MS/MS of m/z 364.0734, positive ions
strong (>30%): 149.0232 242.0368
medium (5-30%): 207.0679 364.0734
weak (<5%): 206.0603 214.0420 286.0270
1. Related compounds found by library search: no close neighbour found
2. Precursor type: [M+H-H2O]+
3. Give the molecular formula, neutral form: C21H16ClNO4
4. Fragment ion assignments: 286.0270 C15H9ClNO3+, 242.0368 C14H9ClNO+, 207.0679 C14H9NO+, 149.0232 C8H5O3+
5. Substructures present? amide, alcohol, benzene ring, aryl chloride
6. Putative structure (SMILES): O=C(Nc1ccc(Cl)cc1C(O)c1ccccc1)c1ccc2c(c1)OCO2
7. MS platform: Orbitrap ID-X
8. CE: NCE 30
